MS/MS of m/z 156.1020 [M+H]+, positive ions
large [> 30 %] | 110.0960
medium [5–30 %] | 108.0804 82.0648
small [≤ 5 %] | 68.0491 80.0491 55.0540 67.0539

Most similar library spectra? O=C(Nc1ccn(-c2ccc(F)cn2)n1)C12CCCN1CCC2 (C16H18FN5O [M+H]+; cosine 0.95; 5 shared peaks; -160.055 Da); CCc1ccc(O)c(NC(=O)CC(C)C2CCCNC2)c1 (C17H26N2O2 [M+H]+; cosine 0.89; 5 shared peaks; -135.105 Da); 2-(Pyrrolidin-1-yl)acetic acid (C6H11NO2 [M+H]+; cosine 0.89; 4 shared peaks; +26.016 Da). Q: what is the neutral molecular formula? C8H13NO2. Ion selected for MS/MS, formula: C8H14NO2+. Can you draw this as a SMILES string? O=C(O)C12CCCN1CCC2. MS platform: Orbitrap ID-X. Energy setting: NCE 60%.
